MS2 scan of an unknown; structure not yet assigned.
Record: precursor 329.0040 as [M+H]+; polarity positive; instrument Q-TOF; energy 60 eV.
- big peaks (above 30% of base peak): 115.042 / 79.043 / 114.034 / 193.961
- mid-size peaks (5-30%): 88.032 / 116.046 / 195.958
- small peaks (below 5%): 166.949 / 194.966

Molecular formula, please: C14H9BrN4O. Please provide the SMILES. N#Cc1ccc(Br)c(Cn2nc3ccccn3c2=O)c1.
